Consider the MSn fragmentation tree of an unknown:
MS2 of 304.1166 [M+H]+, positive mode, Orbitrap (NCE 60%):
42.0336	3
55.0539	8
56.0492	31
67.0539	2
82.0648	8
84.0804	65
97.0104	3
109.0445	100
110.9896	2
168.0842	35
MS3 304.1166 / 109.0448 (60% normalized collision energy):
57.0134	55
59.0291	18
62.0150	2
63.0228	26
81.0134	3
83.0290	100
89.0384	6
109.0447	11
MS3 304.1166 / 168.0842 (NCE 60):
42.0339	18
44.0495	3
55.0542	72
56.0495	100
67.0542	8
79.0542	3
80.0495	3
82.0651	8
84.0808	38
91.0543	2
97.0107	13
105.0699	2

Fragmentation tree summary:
C17H19FNOS+, minus C10H13NOS gives C7H6F+
C17H19FNOS+, minus C8H5FO gives C9H14NS+
1. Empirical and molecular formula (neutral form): C17H18FNOS
2. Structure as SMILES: O=C(Cc1ccc(F)cc1)N1CCC(c2ccsc2)CC1
